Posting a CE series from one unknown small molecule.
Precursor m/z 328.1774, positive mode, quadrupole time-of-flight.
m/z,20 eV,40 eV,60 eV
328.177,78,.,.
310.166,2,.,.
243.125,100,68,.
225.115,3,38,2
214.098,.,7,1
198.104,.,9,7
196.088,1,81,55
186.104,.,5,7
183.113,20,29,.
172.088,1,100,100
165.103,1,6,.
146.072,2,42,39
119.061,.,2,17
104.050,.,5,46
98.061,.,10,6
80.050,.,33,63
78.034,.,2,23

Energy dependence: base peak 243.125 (C13H15N4O+) at low CE -> 172.088 (C10H10N3+) at high CE.
Question: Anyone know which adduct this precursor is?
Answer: [M+H]+
Question: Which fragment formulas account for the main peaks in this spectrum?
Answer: 243.125 C13H15N4O+, 225.115 C13H13N4+, 196.088 C12H10N3+, 183.113 C9H15N2O2+, 172.088 C10H10N3+, 146.072 C8H8N3+, 119.061 C7H7N2+, 98.061 C5H8NO+
Question: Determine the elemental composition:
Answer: C17H21N5O2
Question: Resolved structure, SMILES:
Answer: O=C(CN1CC(O)CC1c1n[nH]c(-c2ccccc2)n1)NC1CC1
